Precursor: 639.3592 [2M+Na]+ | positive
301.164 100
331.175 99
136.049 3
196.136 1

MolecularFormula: C15H24N4O3
Identify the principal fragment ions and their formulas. 331.175 C15H24N4NaO3+, 136.049 C4H7N3NaO+
Structure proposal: COC1CC(c2n[nH]c(=O)n2CC)N(CC2=CCCOC2)C1
MS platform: Bruker timsTOF Pro 2
CE: 60 eV
Collision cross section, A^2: 240.6
